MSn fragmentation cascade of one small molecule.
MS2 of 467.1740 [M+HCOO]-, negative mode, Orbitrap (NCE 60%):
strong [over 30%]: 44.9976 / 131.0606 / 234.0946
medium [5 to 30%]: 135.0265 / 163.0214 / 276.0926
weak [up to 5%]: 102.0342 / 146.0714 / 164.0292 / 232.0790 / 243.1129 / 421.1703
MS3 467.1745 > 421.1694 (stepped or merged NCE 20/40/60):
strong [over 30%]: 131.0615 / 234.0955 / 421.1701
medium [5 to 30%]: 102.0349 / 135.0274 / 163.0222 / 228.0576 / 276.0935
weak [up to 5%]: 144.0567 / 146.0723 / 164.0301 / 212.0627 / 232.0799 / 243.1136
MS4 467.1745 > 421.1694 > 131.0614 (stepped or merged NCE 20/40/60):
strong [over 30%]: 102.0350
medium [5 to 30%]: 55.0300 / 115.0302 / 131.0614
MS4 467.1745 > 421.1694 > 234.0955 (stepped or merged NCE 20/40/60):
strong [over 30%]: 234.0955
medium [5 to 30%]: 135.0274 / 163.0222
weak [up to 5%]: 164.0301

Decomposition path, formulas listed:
C24H27N4O4S- -(CH2O2)-> C23H25N4O2S- -(C15H18N2O2S)-> C8H7N2-
C24H27N4O4S- -(CH2O2)-> C23H25N4O2S- -(C10H9N3O)-> C13H16NOS-
1. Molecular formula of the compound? C23H26N4O2S
2. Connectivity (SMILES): Cn1c(CNC(=O)C2CCc3sc(C(=O)N4CCCC4)cc3C2)nc2ccccc21
